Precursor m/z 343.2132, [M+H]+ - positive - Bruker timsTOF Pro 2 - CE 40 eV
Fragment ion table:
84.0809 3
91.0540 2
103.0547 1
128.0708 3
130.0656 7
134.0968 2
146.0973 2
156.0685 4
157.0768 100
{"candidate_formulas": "C19H26N4O2 (+1.0 ppm), C16H30ClF3N2 (+2.8 ppm), C12H23FN10O (+5.5 ppm), C14H24F2N8 (-9.6 ppm); 33 CHNOPSFCl formulas within 10 ppm", "formula": "C19H26N4O2", "precursor_ion": "C19H27N4O2+", "rdbe": "9", "name": "propan-2-yl 4-{[(1H-imidazol-2-yl)(phenyl)methyl]amino}piperidine-1-carboxylate", "smiles": "c1cnc(C(NC2CCN(C(=O)OC(C)C)CC2)c2ccccc2)[nH]1"}
